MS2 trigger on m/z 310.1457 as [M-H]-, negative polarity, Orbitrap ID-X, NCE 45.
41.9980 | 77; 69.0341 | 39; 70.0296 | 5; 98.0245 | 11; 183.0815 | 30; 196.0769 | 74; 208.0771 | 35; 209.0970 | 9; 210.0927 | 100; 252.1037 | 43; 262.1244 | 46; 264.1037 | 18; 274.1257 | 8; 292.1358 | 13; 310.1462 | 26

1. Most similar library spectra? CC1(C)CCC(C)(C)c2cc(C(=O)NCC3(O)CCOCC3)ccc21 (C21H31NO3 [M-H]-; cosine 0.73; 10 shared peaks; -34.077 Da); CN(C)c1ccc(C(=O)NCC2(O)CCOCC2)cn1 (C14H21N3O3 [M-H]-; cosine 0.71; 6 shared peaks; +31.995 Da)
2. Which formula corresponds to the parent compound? C19H21NO3
3. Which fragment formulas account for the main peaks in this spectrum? 210.0927 C14H12NO-; 196.0769 C13H10NO-; 41.9980 CNO-
4. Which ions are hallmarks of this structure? 41.9980 = cyanate
5. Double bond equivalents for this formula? 10
6. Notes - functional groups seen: amide, alcohol, benzene ring
7. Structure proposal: O=C(NCC1(O)CCOCC1)c1ccc(-c2ccccc2)cc1
